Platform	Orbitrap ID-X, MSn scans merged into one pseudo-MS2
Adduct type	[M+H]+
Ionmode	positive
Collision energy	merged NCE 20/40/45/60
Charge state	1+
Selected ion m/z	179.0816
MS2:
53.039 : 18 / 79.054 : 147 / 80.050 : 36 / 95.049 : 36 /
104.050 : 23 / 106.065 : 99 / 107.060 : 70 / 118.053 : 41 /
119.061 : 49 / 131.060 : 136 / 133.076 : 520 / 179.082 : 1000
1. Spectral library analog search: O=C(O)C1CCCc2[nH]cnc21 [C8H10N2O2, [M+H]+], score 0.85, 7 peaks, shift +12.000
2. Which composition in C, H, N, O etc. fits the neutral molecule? C9H10N2O2
3. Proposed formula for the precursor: C9H11N2O2+
4. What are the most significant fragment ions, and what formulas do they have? 133.076 C8H9N2+; 131.060 C8H7N2+; 119.061 C7H7N2+; 118.053 C7H6N2+; 107.060 C6H7N2+; 106.065 C7H8N+
5. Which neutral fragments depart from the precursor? CH2O2 (formic acid (or H2O + CO)) to 133.076
6. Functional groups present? carboxylic acid, pyrimidine
7. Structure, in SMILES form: O=C(O)C1CCc2ncncc2C1
